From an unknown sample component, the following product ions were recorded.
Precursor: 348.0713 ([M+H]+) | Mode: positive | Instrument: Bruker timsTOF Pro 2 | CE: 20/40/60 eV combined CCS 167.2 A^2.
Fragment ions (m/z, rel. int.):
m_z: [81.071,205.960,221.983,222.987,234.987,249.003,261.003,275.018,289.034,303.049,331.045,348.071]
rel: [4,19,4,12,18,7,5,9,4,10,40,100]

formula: C16H18BrN3O
smiles: NC(=O)CC1CCCN(c2ccc3cccc(Br)c3n2)C1
